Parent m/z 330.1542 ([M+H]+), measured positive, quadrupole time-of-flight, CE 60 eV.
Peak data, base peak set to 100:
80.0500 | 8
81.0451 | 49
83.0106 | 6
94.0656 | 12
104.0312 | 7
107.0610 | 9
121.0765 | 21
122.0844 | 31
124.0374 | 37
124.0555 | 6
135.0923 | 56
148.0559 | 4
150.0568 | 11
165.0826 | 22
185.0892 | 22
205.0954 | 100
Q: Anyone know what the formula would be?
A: C14H18F3N5O
Q: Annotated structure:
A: Cc1nn(CC(F)(F)F)c(C)c1C(C)C(=O)NCc1ncc[nH]1
